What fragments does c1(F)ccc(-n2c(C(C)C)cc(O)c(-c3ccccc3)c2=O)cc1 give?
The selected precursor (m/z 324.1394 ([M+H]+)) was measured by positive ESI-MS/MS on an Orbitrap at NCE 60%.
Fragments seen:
[109.044,4%] [122.040,9%] [142.077,5%] [156.044,6%] [157.101,6%] [164.087,6%]
[187.062,5%] [190.066,4%] [191.074,9%] [206.097,9%] [214.086,17%] [293.085,6%]
[294.093,6%] [308.108,100%] [309.115,4%] [324.139,33%]
